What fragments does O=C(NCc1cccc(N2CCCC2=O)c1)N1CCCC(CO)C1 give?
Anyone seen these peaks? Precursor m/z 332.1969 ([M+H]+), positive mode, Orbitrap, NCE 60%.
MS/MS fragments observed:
174.0914 100 C11H12NO+
116.1069 99 C6H14NO+
98.0964 70 C6H12N+
146.0965 53 C10H12N+
192.1020 41
44.0495 36 C2H6N+
81.0698 36 C6H9+
88.0392 30
79.0541 15 C6H7+
70.0650 15 C4H8N+
118.0651 13 C8H8N+
56.0495 11 C3H6N+
